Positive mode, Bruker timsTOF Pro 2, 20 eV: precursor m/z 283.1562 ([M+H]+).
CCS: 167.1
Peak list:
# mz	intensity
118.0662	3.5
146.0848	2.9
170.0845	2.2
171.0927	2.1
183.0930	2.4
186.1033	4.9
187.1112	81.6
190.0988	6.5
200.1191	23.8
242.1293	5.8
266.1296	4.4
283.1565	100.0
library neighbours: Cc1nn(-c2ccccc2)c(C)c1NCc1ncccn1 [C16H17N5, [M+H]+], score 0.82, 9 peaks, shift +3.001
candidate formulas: C16H18N4O (+3.1 ppm), C10H20F2N4O3 (-5.0 ppm), C8H22N6O3S (+5.4 ppm); 20 CHNOPSFCl formulas within 10 ppm
formula: C16H18N4O
smiles: Cc1cc(CNc2c(C)nn(-c3ccccc3)c2C)no1
